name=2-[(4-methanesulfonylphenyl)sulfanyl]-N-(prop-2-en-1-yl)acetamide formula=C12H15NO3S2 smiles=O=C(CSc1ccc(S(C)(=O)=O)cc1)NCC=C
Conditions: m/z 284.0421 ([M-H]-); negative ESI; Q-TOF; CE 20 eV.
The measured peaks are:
- S (above 30% of base peak): 201.005 [C8H9O2S2-]
- M (5-30%): 78.986 [CH3O2S-]; 170.028; 186.991 [C7H7O2S2-]; 226.986 [C9H7O3S2-]
- W (below 5%): 198.990 [C8H7O2S2-]; 238.055; 284.045 [C12H14NO3S2-]
Collision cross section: 169.4
